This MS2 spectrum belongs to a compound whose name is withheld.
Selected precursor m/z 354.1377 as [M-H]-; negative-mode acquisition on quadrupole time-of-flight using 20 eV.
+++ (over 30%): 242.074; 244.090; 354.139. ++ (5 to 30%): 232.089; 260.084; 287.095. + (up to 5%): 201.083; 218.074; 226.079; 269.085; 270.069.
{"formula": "C18H18FN5O2", "smiles": "Cc1nn(-c2ccc(F)cc2)c(C)c1C(=O)NCc1nc(C2CC2)no1", "name": "N-[(3-cyclopropyl-1,2,4-oxadiazol-5-yl)methyl]-1-(4-fluorophenyl)-3,5-dimethyl-1H-pyrazole-4-carboxamide"}
